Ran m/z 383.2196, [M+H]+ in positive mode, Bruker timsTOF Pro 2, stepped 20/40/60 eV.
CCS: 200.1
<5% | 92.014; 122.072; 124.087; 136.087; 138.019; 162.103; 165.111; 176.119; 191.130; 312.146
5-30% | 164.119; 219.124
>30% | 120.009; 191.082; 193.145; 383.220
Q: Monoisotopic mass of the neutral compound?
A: 382.2117
Q: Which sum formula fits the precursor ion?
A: C20H27N6O2+
Q: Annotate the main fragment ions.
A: 193.145 C10H17N4+, 191.082 C10H11N2O2+, 120.009 C6H2NO2+
Q: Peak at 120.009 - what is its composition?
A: C6H2NO2+
Q: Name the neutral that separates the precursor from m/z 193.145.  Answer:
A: C10H10N2O2
Q: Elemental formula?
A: C20H26N6O2
Q: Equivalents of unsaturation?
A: 11
Q: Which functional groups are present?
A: amide; piperidine; pyrrolidine
Q: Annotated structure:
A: O=C(c1c[nH]c(C(=O)N2CCCC2)c1)N1CCCC(c2n[nH]c(C3CC3)n2)C1
